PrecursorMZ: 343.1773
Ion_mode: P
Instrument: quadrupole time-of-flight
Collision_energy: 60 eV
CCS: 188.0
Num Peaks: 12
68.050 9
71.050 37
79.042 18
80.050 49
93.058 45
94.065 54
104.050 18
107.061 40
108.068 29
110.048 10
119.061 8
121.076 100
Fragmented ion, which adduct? [M+H]+
Assigned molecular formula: C18H22N4O3
What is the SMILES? C1(CN(Cc2ccncc2)C(=O)Nc2cccnc2OC)CCCO1
